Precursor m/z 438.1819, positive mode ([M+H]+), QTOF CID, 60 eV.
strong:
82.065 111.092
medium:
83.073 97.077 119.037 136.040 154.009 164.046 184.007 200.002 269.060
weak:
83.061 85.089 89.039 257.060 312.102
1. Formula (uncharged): C19H27N5O5S
2. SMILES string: Cc1cc(S(=O)(=O)N2CCCN(Cc3noc(C(C)(C)C)n3)CC2)ccc1[N+](=O)[O-]
